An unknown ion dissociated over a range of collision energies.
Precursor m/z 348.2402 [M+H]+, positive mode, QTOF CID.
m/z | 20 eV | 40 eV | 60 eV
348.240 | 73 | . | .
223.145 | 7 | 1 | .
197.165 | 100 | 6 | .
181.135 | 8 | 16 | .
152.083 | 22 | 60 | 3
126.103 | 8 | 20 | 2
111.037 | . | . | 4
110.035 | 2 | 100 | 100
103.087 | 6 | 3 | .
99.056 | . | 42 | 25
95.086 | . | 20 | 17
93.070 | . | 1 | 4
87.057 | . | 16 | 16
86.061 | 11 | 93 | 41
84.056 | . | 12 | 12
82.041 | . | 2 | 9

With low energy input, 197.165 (C11H21N2O+) is the prominent product ion; with high energy input, 110.035 (C4H4N3O+) is.
Question: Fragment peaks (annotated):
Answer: 197.165 C11H21N2O+, 181.135 C10H17N2O+, 152.083 C7H10N3O+, 126.103 C6H12N3+, 110.035 C4H4N3O+, 99.056 C4H7N2O+, 95.086 C7H11+, 87.057 C3H7N2O+
Question: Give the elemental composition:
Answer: C18H29N5O2
Question: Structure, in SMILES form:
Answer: CC(=O)N1CCN(C(=O)Nc2ccn(C(C)C)n2)CC12CCCCC2
Question: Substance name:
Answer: 1-acetyl-N-[1-(propan-2-yl)-1H-pyrazol-3-yl]-1,4-diazaspiro[5.5]undecane-4-carboxamide
